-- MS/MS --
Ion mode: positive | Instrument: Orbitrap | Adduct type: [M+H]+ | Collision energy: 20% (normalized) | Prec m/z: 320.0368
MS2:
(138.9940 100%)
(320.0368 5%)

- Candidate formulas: C13H10ClN5OS (+0.2 ppm), C11H3F6N5 (+0.8 ppm), C11H15ClN3O2PS (-5.0 ppm); 37 CHNOPSFCl formulas within 5 ppm
- What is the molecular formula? C13H10ClN5OS
- Ring/double-bond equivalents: 11
- Groups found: ketone, thioether, benzene ring, pyrimidine, aryl chloride
- Connectivity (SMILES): Cn1nnc2c(SCC(=O)c3ccc(Cl)cc3)ncnc21
